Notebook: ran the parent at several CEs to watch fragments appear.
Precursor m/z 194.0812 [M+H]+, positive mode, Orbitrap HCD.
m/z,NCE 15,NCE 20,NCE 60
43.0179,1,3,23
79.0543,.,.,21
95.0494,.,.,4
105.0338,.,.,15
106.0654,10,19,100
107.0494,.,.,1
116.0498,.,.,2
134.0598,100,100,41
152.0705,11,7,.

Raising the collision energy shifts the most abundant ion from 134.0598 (C8H8NO+) to 106.0654 (C7H8N+).
- Identify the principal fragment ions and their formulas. 152.0705 C8H10NO2+, 134.0598 C8H8NO+, 106.0654 C7H8N+, 105.0338 C7H5O+, 79.0543 C6H7+, 43.0179 C2H3O+
- Molecular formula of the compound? C10H11NO3
- Any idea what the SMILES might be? CC(=O)Nc1ccccc1CC(=O)O
- Which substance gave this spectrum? 2-(2-acetamidophenyl)acetic acid
